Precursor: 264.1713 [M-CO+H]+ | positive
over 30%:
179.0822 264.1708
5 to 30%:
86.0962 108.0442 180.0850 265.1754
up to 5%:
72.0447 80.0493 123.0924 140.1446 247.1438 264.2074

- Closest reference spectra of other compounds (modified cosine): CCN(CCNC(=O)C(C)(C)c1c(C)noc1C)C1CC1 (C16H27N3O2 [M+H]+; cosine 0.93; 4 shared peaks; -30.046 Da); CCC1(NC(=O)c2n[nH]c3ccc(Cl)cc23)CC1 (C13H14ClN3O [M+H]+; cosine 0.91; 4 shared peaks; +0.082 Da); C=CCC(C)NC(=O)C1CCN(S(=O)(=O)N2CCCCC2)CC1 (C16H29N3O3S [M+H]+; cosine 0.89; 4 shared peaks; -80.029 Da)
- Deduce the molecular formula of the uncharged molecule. C15H21N3O3
- Double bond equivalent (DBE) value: 7
- Please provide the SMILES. C1(CC(C)C)C(=O)NCCN1C(=O)c1cc(C2CC2)no1
- Instrument: Bruker timsTOF Pro 2
- Collision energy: 20 eV
- Collision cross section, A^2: 170.5
